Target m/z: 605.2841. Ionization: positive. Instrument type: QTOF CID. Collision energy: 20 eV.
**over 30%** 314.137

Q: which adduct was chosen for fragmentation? [2M+Na]+
So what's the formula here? C16H21NO4
Identify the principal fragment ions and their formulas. 314.137 C16H21NNaO4+
